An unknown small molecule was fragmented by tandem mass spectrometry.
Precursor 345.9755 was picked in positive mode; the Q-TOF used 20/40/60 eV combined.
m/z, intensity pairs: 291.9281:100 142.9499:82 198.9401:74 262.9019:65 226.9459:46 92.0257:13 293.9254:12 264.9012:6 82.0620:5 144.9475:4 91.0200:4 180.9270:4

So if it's [M+H]+, the molecule itself is 345.9755 - 1.0073 = 344.9682 Da.
Elemental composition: C12H12BrNO4S, +3.4 ppm, RDBE 7.
Working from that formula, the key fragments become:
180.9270 C7H2BrO+, loss of C5H11NO3S
92.0257 C6H4O+, loss of C6H9BrNO3S
Annotated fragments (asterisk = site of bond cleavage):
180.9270 *C(=O)c1ccc(*)cc1Br
Structure: O=C(O)c1ccc(S(=O)(=O)N2CC=CCC2)cc1Br (C12H12BrNO4S).
